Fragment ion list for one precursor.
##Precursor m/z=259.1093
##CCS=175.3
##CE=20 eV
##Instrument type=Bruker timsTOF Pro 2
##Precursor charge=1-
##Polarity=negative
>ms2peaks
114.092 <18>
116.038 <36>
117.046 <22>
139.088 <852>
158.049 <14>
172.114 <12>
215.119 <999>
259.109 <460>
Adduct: [M-H]-
Neutral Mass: 260.1161
Fragments: 215.119 C13H15N2O-, 139.088 C7H11N2O-, 116.038 C7H4N2-
Formula: C14H16N2O3
Rdbe: 8
Groups: carboxylic acid, benzene ring
Smiles: c1cc(C(=O)O)ccc1-c1noc(CC(C)(C)C)n1
